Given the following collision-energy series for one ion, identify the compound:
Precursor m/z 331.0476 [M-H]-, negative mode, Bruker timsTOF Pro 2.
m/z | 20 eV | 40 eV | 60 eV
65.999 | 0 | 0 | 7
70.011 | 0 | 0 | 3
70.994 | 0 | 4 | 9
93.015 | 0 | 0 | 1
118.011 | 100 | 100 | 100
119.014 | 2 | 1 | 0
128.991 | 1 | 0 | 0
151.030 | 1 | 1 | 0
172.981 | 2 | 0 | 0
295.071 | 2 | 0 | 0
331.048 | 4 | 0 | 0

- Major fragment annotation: 118.011 C4H2F2NO-
- State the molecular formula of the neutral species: C14H12ClF3N2O2
- Structural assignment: CC(C)(NC(=O)c1ccc(F)cc1Cl)c1cc(C(F)F)on1
